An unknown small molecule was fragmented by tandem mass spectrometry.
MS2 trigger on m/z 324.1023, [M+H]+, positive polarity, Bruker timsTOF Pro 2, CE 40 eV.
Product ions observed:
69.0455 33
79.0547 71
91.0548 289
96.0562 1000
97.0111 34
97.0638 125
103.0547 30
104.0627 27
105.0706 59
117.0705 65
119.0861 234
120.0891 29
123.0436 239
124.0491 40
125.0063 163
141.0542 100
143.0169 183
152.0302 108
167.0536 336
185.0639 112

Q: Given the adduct [M+H]+, what is the neutral mass? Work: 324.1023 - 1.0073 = 323.0950 Da.
formula_candidates=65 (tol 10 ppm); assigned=C14H17N3O4S; error=+3.2 ppm; rdbe=8
What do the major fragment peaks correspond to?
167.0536 C9H11OS+, loss of C5H7N3O3
143.0169 C6H7O2S+, loss of C8H11N3O2
119.0861 C9H11+, loss of C5H7N3O4S
96.0562 C4H6N3+, loss of C10H12O4S
91.0548 C7H7+, loss of C7H11N3O4S; benzyl/tropylium
For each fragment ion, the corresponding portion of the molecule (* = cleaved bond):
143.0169 *c1cccc(S(*)(=O)=O)c1
119.0861 *c1cccc(C(C)C)c1
96.0562 *Nc1cnn(C)c1*
Pretty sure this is CC(C)c1cccc(S(=O)(=O)Nc2cnn(C)c2C(=O)O)c1 - formula checks out as C14H17N3O4S.
